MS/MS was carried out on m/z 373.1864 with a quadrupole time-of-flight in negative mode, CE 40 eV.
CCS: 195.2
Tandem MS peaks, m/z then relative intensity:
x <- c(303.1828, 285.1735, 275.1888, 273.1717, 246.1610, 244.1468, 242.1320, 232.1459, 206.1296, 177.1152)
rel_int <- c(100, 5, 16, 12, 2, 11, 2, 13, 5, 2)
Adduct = [M-H]-
Neutral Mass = 374.1930
Precursor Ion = C17H24F3N4O2-
Fragments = 303.1828 C16H23N4O2-; 273.1717 C15H21N4O-; 232.1459 C13H18N3O-; 206.1296 C11H16N3O-
Formula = C17H25F3N4O2
Rdbe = 6
Groups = amide; alcohol; tertiary amine; piperidine; pyrazole; trifluoromethyl
Smiles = O=C(Nc1c[nH]nc1C1CCCN(CC(O)C(F)(F)F)C1)C1CCCC1
Name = N-{3-[1-(3,3,3-trifluoro-2-hydroxypropyl)piperidin-3-yl]-1H-pyrazol-4-yl}cyclopentanecarboxamide
